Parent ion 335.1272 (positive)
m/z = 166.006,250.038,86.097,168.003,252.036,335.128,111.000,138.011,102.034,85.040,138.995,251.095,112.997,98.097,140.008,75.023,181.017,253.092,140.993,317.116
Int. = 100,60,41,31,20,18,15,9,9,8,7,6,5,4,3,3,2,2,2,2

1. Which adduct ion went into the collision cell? [M+H]+
2. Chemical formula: C16H19ClN4O2
3. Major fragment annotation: 250.038 C11H9ClN3O2+, 166.006 C8H5ClNO+, 138.995 C7H4ClO+, 138.011 C7H5ClN+, 111.000 C6H4Cl+, 102.034 C7H4N+, 86.097 C5H12N+, 85.040 C3H5N2O+
4. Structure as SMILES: Cc1noc(CNc2cc(Cl)ccc2C(=O)N2CCCCC2)n1
5. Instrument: Bruker timsTOF Pro 2
6. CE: 20/40/60 eV combined
7. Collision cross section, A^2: 176.1
